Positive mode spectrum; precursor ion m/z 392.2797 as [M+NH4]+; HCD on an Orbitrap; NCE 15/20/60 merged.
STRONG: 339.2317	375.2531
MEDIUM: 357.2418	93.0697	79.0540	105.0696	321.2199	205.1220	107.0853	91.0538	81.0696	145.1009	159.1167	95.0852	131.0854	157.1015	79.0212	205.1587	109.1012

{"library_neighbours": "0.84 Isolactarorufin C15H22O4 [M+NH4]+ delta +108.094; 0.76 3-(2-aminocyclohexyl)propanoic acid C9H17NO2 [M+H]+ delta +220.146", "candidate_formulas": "C23H34O4 (+0.4 ppm), C21H36F2OS (+1.0 ppm), C16H34N6O2S (-1.4 ppm), C16H31F5N4 (-2.7 ppm), C16H31FN6O3 (+4.6 ppm); 14 CHNOPSFCl formulas within 5 ppm", "formula": "C23H34O4", "fragments": "375.2531 C23H35O4+; 357.2418 C23H33O3+; 339.2317 C23H31O2+; 93.0697 C7H9+; 79.0540 C6H7+", "neutral_losses": "H3N (ammonia from the adduct) to 375.2531", "smiles": "C12CCC3C(CCC4(C)C(C5=CC(=O)OC5)CCC34O)C1(C)CCC(O)C2", "name": "Uzarigenin"}
